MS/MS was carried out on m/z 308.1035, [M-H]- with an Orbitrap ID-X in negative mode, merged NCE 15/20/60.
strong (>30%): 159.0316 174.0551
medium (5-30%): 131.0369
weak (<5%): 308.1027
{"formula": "C17H15N3O3", "smiles": "COc1ccc(-c2cc(CNC(=O)c3ccncc3)no2)cc1"}
